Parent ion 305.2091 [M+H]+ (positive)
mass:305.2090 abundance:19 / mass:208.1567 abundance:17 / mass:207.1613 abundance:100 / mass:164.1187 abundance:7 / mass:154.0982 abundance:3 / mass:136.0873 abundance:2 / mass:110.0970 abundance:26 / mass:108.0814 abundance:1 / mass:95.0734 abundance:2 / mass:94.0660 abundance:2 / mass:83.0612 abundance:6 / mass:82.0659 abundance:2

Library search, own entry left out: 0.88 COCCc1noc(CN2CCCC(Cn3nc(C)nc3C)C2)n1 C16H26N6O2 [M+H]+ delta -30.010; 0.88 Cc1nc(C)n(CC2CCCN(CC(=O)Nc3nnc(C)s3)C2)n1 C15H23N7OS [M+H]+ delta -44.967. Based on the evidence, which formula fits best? C15H24N6O. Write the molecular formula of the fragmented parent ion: C15H25N6O+. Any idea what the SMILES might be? CCc1noc(CN2CCCC(Cn3nc(C)nc3C)C2)n1. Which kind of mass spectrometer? Bruker timsTOF Pro 2. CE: 20/40/60 eV combined. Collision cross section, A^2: 168.2.
